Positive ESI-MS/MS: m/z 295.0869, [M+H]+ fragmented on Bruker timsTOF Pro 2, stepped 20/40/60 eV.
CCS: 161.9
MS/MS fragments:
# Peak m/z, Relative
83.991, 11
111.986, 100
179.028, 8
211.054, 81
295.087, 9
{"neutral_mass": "294.0787", "formula": "C12H14N4O3S", "groups": "amide; methoxy; pyrrolidine; thiazole", "smiles": "c1(C2CC(OC)CN2C(=O)c2cscn2)nc(C)no1"}
